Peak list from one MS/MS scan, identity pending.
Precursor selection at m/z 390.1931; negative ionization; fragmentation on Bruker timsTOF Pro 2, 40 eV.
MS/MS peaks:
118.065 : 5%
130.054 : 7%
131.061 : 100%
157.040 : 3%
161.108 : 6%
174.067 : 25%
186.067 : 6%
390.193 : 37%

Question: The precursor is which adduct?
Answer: [M-H]-
Question: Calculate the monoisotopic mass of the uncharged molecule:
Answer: 391.2008
Question: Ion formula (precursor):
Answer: C22H24N5O2-
Question: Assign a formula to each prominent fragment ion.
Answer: 186.067 C10H8N3O-; 174.067 C9H8N3O-; 161.108 C10H13N2-; 131.061 C8H7N2-; 130.054 C8H6N2-
Question: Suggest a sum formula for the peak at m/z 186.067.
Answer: C10H8N3O-
Question: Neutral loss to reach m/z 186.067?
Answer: C12H16N2O
Question: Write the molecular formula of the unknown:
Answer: C22H25N5O2
Question: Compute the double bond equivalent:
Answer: 13
Question: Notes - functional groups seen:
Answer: amide; aniline nitrogen; benzene ring; piperazine; pyrazole
Question: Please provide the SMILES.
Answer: O=C(Cc1ccc2cn[nH]c2c1)NCCC(=O)N1CCN(c2ccccc2)CC1
